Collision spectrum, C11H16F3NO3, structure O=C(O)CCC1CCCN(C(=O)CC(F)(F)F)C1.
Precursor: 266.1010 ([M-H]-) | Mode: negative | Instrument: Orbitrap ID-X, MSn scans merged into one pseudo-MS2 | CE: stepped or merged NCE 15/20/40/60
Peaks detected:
138.0923 : 1000 [C8H12NO-] | 246.0942 : 609 [C11H14F2NO3-] | 206.0820 : 558 [C11H12NO3-] | 162.0924 : 541 [C10H12NO-] | 86.9885 : 243 | 226.0881 : 209 [C11H13FNO3-] | 82.0662 : 95 [C5H8N-] | 63.0051 : 59 [C2HF2-] | 180.1028 : 59 [C10H14NO2-] | 41.9983 : 52 [CNO-] | 134.0974 : 51 [C9H12N-] | 70.0297 : 45 [C3H4NO-]
